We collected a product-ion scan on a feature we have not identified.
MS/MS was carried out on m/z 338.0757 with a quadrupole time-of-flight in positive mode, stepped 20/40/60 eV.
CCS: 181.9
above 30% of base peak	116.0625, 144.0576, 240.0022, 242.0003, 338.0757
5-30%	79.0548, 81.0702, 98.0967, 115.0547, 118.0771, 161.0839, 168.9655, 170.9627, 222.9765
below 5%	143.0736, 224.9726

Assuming [M+H]+, subtracting the adduct gives 338.0757 - 1.0073 = 337.0684 Da for the neutral.
Elemental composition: C16H20BrNO2, +2.0 ppm, RDBE 7.
Peak-by-peak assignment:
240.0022 C10H11BrNO+, loss of C6H10O
168.9655 C7H6Br+, loss of C9H15NO2
161.0839 C10H11NO+, loss of C6H10BrO
144.0576 C10H8O+, loss of C6H13BrNO
116.0625 C9H8+, loss of C7H13BrNO2
115.0547 C9H7+, loss of C7H14BrNO2
98.0967 C6H12N+, loss of C10H9BrO2
81.0702 C6H9+, loss of C10H12BrNO2
79.0548 C6H7+, loss of C10H14BrNO2
We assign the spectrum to 2-(3-bromophenyl)-N-(4-hydroxycyclohexyl)cyclopropane-1-carboxamide, formula C16H20BrNO2, SMILES O=C(NC1CCC(O)CC1)C1CC1c1cccc(Br)c1.
